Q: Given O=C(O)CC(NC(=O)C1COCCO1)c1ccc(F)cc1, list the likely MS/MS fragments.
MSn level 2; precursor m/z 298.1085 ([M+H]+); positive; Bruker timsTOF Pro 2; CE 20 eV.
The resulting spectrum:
125.0402 (100), 132.0660 (66, C5H10NO3+), 167.0509 (30, C9H8FO2+), 238.0881 (27, C12H13FNO3+), 149.0404 (23, C9H6FO+), 87.0449 (16, C4H7O2+), 124.0561 (7, C7H7FN+), 280.0984 (4, C14H15FNO4+), 97.0453 (3, C6H6F+)
